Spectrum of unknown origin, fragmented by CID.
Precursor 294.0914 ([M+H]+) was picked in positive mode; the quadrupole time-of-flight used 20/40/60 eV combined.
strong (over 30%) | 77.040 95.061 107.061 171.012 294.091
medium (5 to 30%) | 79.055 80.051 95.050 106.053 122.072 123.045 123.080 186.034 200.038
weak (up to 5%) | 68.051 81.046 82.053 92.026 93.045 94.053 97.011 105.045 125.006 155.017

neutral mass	293.0834
precursor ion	C13H16N3O3S+
fragments	171.012 C7H7O3S+, 107.061 C6H7N2+, 95.061 C5H7N2+, 79.055 C6H7+, 77.040 C6H5+
diagnostic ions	77.040 = phenyl
formula	C13H15N3O3S
rdbe	8
groups	methoxy, sulfonamide, benzene ring, pyrazole
smiles	COc1ccccc1S(=O)(=O)N1CC(c2cc[nH]n2)C1
